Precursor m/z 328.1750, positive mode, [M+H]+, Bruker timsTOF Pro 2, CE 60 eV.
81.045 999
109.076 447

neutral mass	327.1671
formula	C15H20F3N5
precursor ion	C15H21F3N5+
fragments	109.076 C6H9N2+, 81.045 C4H5N2+
smiles	CCn1cc(CN2CCCC(c3ncc(C(F)(F)F)[nH]3)C2)cn1
